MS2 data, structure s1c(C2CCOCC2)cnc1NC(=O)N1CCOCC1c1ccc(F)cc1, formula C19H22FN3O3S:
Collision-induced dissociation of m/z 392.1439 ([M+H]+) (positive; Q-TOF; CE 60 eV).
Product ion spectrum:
strong (>30%): 185.075 [C8H13N2OS+] 211.054
medium (5-30%): 70.029 [C3H4NO+] 72.045 [C3H6NO+] 109.045 [C7H6F+] 146.041 [C9H5FN+] 254.097
weak (<5%): 153.012 [C6H5N2OS+]
Ion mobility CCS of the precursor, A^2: 193.5
